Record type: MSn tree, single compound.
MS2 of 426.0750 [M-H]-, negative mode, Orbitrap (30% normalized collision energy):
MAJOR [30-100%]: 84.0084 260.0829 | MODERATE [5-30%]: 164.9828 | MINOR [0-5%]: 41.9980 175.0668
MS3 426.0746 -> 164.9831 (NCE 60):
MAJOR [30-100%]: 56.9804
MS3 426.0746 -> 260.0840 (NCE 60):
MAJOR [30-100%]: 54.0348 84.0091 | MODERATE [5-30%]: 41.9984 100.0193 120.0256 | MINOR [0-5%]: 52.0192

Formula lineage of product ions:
C21H17FN3O2S2- -(C13H12FN3O2)-> C8H5S2-
C21H17FN3O2S2- -(C8H6S2)-> C13H11FN3O2-
1. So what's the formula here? C21H18FN3O2S2
2. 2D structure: Cn1nc(-c2ccc(F)cc2)cc1C(=O)NCC(O)c1ccc(-c2cccs2)s1
